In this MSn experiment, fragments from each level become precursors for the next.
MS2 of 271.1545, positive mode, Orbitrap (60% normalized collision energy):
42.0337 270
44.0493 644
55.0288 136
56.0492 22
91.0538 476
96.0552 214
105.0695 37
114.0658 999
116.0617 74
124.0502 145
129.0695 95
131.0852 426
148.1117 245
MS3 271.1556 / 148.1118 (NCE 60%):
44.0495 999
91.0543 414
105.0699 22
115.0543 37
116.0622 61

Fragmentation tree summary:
C15H19N4O+, minus C5H5N3O gives C10H14N+
1. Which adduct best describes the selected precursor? [M+H]+
2. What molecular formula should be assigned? C15H18N4O
3. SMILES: Cc1nc(CC(=O)N2Cc3ccccc3CC2C)n[nH]1
